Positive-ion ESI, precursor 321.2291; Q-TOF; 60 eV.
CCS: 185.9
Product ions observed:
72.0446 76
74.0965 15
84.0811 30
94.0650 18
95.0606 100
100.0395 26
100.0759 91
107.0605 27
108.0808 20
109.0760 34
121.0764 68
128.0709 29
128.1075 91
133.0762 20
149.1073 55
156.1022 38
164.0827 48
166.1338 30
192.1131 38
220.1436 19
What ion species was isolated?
[M+H]+
From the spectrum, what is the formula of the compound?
C17H28N4O2
SMILES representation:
CCN(CC)C(=O)CCC(=O)N1CCC(c2ccnn2C)CC1
Molecule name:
N,N-diethyl-4-[4-(1-methyl-1H-pyrazol-5-yl)piperidin-1-yl]-4-oxobutanamide
